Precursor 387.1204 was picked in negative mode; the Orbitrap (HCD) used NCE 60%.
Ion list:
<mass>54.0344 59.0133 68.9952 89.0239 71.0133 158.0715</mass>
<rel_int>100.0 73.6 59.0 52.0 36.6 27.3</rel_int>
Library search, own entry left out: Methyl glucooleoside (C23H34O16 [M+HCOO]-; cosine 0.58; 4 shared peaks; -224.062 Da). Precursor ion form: [M+Cl]-. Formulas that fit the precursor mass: C17H19F3N4O (-0.3 ppm), C16H26F2O4S (-2.8 ppm), C13H21N8O2P (-4.3 ppm), C14H21ClN8O (-4.8 ppm); 31 CHNOPSFCl formulas within 5 ppm. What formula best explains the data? C17H19F3N4O. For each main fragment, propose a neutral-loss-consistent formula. 68.9952 CF3-. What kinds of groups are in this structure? amide; pyridine; pyrazole; trifluoromethyl. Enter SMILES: Cn1nc(-c2cccnc2)cc1C(=O)NC1(C(F)(F)F)CCCCC1.
